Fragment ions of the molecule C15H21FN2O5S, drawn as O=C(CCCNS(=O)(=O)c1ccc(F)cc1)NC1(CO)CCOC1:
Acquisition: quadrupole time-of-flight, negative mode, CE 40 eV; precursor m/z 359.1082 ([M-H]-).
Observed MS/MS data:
95.031 5
110.042 10
158.992 23
174.003 100
Collision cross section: 177.8
